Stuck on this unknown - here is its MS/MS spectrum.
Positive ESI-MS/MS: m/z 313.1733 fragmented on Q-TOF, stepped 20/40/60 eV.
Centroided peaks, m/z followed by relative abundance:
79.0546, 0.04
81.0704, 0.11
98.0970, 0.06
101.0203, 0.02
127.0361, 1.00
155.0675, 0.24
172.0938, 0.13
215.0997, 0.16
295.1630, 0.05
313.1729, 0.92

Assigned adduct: [M+H]+. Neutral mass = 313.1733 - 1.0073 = 312.1660 Da.
Even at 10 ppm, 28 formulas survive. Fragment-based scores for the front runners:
C11H28N4O2S2 +2.1 ppm, 75%
C16H22F2N2O2 +3.5 ppm, 100%
C9H19F3N8O +8.4 ppm, 29%
C21H22F2 -9.4 ppm, 78%
C21H22F2 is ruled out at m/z 215.0997, a fragment that C16H22F2N2O2 explains as C10H13F2N2O+.
Note: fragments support C16H22F2N2O2 best. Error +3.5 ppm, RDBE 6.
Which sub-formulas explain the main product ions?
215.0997 C10H13F2N2O+, loss of C6H10O
172.0938 C9H12F2N+, loss of C7H11NO2
155.0675 C9H9F2+, loss of C7H14N2O2
127.0361 C7H5F2+, loss of C9H18N2O2
81.0704 C6H9+, loss of C10H14F2N2O2
What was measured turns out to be CC(CNC(=O)NC1CCC(O)CC1)c1ccc(F)c(F)c1, i.e. C16H22F2N2O2.
